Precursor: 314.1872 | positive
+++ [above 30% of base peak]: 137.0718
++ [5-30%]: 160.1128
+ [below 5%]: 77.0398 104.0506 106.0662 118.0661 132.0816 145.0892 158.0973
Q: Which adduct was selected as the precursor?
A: [M+H]+
Q: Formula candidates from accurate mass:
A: C16H28NO3P (-2.4 ppm), C18H23N3O2 (+2.9 ppm), C8H24FN9OS (-3.0 ppm), C14H29ClFNO3 (-6.6 ppm); 26 CHNOPSFCl formulas within 10 ppm
Q: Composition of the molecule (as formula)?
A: C18H23N3O2
Q: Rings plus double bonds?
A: 9
Q: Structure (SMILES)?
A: C1C(COC(=O)c2c(C)nn(C)c2C)CCN1c1ccccc1
Q: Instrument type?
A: Bruker timsTOF Pro 2
Q: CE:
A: 40 eV
Q: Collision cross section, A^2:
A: 177.1
